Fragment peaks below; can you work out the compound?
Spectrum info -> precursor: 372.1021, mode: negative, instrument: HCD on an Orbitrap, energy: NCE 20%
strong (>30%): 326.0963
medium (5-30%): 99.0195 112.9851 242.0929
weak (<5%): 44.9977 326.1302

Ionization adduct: [M+HCOO]-
Monoisotopic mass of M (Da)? 327.1041
Precursor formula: C18H18N3O4S-
Peak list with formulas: 326.0963 C17H16N3O2S-; 242.0929 C13H12N3O2-; 99.0195 C3H3N2O2-
Can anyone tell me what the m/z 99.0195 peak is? C3H3N2O2-
Neutral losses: CH2O2 (formic acid from the adduct) to 326.0963
Which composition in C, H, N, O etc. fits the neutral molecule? C17H17N3O2S
Unsaturation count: 11
Substructures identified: amide, benzene ring, indole, thiophene
Which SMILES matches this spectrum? O=C(CNC(=O)c1cccs1)NCCc1c[nH]c2ccccc12
What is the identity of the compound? N-[2-(1H-indol-3-yl)ethyl]-2-[(thiophen-2-yl)formamido]acetamide
